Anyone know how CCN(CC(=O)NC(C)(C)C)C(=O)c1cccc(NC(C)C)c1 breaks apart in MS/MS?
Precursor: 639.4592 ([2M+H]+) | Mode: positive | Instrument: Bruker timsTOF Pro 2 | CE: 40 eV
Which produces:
+ up to 5%: 134.097 [C9H12N+] 219.150 [C13H19N2O+]. ++ 5 to 30%: 148.114 [C10H14N+] 162.090 [C10H12NO+]. +++ over 30%: 247.143 [C14H19N2O2+].
Collision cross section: 257.1
